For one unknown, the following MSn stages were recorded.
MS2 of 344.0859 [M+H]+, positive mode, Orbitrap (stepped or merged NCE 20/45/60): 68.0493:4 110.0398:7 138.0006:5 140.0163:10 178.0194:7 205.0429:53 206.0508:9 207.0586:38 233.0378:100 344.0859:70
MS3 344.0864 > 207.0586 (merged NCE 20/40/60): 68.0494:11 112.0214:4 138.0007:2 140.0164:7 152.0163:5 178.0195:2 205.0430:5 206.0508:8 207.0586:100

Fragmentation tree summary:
C17H15FN3O2S+ -(C7H4FNO)-> C10H11N2OS+
- Elemental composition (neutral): C17H14FN3O2S
- Write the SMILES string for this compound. n1c2n(c(=O)c3c(C)c(C(=O)Nc4ccc(F)cc4)sc13)CCC2
- Record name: N-(4-fluorophenyl)-3-methyl-4-oxo-4,6,7,8-tetrahydropyrrolo[1,2-a]thieno[2,3-d]pyrimidine-2-carboxamide
